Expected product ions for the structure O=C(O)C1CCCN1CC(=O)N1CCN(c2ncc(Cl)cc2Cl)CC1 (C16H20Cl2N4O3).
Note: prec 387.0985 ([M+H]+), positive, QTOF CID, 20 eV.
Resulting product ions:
(100.076, 34) C5H10NO+
(128.071, 428) C6H10NO2+
(232.041, 114) C9H12Cl2N3+
(341.094, 540) C15H19Cl2N4O+
(387.099, 999) C16H21Cl2N4O3+
CCS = 193.2
